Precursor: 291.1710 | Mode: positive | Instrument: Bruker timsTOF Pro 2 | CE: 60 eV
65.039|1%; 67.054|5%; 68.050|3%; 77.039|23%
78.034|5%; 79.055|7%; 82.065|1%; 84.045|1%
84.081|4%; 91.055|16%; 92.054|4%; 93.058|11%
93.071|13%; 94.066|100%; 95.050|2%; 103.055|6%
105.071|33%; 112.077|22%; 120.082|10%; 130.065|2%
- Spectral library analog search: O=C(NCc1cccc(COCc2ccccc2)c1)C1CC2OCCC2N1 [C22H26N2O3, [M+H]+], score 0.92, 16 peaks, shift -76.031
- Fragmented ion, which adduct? [M+H]+
- Exact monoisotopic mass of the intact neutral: 290.1630
- State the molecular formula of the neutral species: C16H22N2O3
- formula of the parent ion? C16H23N2O3+
- Determine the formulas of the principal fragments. 120.082 C8H10N+; 112.077 C6H10NO+; 105.071 C8H9+; 94.066 C6H8N+; 93.071 C7H9+; 93.058 C6H7N+; 91.055 C7H7+; 77.039 C6H5+
- Diagnostic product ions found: 91.055 = benzyl/tropylium, 77.039 = phenyl
- Predicted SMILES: C12CCOC1CC(C(=O)NCc1ccccc1COC)N2
